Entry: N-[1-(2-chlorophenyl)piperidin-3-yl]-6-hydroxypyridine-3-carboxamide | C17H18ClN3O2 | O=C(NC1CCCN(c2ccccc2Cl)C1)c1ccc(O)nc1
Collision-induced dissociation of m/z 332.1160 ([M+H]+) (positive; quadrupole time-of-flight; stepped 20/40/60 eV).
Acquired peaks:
84.0816 87 C5H10N+
94.0293 110 C5H4NO+
111.0001 82 C6H4Cl+
122.0243 525 C6H4NO2+
138.0111 195 C7H5ClN+
140.0266 111 C7H7ClN+
152.0267 81 C8H7ClN+
166.0425 131 C9H9ClN+
194.0738 999 C11H13ClN+
205.0978 595 C11H13N2O2+
211.1006 74 C11H16ClN2+
332.1166 784 C17H19ClN3O2+
CCS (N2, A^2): 177.5
